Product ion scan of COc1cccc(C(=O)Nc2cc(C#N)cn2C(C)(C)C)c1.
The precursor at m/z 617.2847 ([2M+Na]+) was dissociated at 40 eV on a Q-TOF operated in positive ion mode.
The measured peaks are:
strong (>30%): 320.137 242.093
medium (5-30%): 243.092 135.047
Collision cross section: 257.1
